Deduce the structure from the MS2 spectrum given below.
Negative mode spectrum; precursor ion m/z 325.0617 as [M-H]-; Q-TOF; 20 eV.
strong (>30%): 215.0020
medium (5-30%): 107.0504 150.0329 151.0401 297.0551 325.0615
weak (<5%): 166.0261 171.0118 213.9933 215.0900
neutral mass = 326.0685
precursor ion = C12H13N4O5S-
fragments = 215.0020 C8H7O5S-, 171.0118 C7H7O3S-, 151.0401 C8H7O3-, 107.0504 C7H7O-
formula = C12H14N4O5S
smiles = Cc1cc(C(=O)O)c(O)c(S(=O)(=O)Nc2nnn(C)c2C)c1
